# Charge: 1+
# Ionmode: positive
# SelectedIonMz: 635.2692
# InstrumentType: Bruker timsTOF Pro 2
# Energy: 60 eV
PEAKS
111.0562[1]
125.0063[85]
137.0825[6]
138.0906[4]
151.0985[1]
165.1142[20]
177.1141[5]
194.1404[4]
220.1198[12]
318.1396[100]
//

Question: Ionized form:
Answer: [2M+H]+
Question: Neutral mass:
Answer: 317.1310
Question: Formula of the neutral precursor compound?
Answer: C15H19N5OS
Question: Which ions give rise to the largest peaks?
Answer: 318.1396 C15H20N5OS+; 220.1198 C10H14N5O+; 194.1404 C9H16N5+; 177.1141 C9H13N4+; 165.1142 C8H13N4+; 137.0825 C6H9N4+; 125.0063 C6H5OS+
Question: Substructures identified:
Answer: amide; tertiary amine; thiophene
Question: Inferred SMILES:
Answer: Cc1ccc(C(=O)N2CC(N3CCn4c(C)nnc4C3)C2)s1
Question: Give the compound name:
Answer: 3-{3-methyl-5H,6H,7H,8H-[1,2,4]triazolo[4,3-a]pyrazin-7-yl}-1-(5-methylthiophene-2-carbonyl)azetidine
